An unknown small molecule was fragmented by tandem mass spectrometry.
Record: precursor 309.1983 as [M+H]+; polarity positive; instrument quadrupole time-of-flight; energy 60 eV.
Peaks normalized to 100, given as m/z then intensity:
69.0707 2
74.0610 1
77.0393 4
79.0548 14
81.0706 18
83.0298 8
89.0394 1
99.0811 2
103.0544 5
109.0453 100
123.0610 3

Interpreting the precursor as [M+H]+ gives M = 309.1983 - 1.0073, i.e. 308.1910 Da.
Formula: C17H25FN2O2, +3.3 ppm, RDBE 6 (one of 18 candidates at 10 ppm).
Top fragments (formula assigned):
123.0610 C8H8F+, loss of C9H18N2O2
109.0453 C7H6F+, loss of C10H20N2O2; fluorobenzyl
103.0544 C8H7+, loss of C9H19FN2O2
81.0706 C6H9+, loss of C11H17FN2O2
79.0548 C6H7+, loss of C11H19FN2O2
Parts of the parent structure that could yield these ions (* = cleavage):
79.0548 *c1cccc(*)c1
Answer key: 1-[2-(3-fluorophenyl)-2-methylpropyl]-3-(2-methyloxan-4-yl)urea (C17H25FN2O2); SMILES CC1CC(NC(=O)NCC(C)(C)c2cccc(F)c2)CCO1
